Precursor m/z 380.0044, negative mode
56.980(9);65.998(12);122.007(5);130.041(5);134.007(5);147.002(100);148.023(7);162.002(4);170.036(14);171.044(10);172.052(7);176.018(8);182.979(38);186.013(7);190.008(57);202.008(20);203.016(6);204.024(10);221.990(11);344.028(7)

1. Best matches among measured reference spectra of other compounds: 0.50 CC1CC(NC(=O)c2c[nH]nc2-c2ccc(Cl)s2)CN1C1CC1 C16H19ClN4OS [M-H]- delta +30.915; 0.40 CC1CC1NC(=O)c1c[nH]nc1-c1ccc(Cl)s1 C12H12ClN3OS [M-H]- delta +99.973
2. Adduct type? [M-H]-
3. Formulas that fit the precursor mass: C9H4ClF4N9O2 (+1.1 ppm), C13H4N9O4P (-1.9 ppm), C16H13Cl2N3O2S (+2.9 ppm); 86 CHNOPSFCl formulas within 5 ppm
4. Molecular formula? C16H13Cl2N3O2S
5. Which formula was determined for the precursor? C16H12Cl2N3O2S-
6. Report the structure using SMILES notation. c1(C(=O)NCC(O)c2cccc(Cl)c2)cn[nH]c1-c1ccc(Cl)s1
7. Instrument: Orbitrap ID-X
8. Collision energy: 45% (normalized)
